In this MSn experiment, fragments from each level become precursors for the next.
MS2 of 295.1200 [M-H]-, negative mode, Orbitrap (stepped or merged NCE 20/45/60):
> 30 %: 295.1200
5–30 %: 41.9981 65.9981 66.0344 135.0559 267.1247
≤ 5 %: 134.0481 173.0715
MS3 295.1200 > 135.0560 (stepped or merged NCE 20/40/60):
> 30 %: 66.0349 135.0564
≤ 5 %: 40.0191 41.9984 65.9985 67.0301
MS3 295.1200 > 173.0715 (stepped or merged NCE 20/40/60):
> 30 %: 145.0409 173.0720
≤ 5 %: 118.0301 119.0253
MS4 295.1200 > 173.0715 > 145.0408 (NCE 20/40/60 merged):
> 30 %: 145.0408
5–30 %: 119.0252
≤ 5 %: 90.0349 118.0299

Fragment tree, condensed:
C16H15N4O2- -(C9H8N2O)-> C7H7N2O-
Based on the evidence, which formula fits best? C16H16N4O2
Give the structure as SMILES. O=C(c1cc(=O)[nH]c(C2CC2)n1)N1CCCc2ncccc21
